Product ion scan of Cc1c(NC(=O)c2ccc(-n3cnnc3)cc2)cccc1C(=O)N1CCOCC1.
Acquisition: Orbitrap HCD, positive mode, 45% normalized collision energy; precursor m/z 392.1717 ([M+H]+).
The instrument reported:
mz,intensity,formula
70.028,16,C3H4NO+
114.055,12,C5H8NO2+
145.040,10,C8H5N2O+
146.071,24,C8H8N3+
160.039,60,C9H6NO2+
172.050,64,C9H6N3O+
277.109,27,C16H13N4O+
278.093,16,
287.093,7,C17H11N4O+
305.104,100,C17H13N4O2+
